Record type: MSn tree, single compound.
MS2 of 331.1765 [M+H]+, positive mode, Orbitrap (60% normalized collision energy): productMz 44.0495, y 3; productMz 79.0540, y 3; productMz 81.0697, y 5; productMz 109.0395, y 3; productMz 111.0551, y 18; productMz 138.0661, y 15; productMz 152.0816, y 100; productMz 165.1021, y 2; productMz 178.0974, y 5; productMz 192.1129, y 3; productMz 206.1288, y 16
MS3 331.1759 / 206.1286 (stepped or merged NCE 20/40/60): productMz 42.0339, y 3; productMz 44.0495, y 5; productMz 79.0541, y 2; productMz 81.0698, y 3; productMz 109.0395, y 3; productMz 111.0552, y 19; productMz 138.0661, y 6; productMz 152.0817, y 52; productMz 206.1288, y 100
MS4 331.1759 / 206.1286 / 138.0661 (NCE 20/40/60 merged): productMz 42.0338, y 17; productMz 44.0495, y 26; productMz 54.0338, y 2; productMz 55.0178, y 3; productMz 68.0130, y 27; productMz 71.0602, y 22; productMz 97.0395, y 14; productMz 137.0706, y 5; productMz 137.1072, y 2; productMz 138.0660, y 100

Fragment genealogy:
C17H23N4O3+, minus C6H7NO2 gives C11H16N3O+, minus C5H8 gives C6H8N3O+
formula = C17H22N4O3
smiles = COc1cc(N2CCCC(COc3cccc(OC)n3)C2)ncn1
name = 4-methoxy-6-(3-{[(6-methoxypyridin-2-yl)oxy]methyl}piperidin-1-yl)pyrimidine
